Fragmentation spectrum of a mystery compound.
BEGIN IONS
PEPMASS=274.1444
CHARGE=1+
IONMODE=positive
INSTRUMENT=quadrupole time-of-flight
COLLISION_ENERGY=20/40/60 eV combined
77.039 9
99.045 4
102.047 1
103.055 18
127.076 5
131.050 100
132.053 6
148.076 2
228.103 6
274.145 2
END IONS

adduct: [M+H]+
formula: C16H19NO3
groups: amide; benzene ring; furan
smiles: CCOC1CC(C(=O)NCc2coc3ccccc23)C1
